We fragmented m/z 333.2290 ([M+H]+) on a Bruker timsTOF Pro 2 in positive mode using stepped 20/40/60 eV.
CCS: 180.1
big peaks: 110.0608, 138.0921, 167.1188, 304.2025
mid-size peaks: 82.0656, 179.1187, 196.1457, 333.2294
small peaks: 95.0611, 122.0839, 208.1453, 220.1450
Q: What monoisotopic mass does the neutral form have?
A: 332.2212
Q: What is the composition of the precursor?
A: C18H29N4O2+
Q: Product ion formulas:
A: 304.2025 C17H26N3O2+, 196.1457 C10H18N3O+, 167.1188 C9H15N2O+, 138.0921 C8H12NO+, 110.0608 C6H8NO+
Q: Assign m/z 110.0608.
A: C6H8NO+
Q: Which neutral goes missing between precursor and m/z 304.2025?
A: CH3N
Q: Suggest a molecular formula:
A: C18H28N4O2
Q: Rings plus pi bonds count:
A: 7
Q: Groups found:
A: secondary amine, pyrazole
Q: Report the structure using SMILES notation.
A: CCc1noc(CC)c1CNCC1CCCOC1c1ccnn1C
